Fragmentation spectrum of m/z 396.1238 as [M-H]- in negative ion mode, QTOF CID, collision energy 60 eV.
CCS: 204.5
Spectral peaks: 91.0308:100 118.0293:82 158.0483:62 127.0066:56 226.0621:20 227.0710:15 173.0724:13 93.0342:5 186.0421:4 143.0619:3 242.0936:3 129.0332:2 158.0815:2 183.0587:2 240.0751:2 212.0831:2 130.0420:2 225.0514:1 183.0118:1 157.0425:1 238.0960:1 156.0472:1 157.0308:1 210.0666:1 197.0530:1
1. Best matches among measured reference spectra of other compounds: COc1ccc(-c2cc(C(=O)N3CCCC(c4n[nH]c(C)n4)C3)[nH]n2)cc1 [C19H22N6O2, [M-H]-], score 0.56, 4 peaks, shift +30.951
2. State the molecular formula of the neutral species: C20H20ClN5O2
3. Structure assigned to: 1-(3-chloropyridin-2-yl)-4-[3-(2-methoxyphenyl)-1H-pyrazole-5-carbonyl]piperazine
4. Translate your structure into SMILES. COc1ccccc1-c1cc(C(=O)N2CCN(c3ncccc3Cl)CC2)[nH]n1
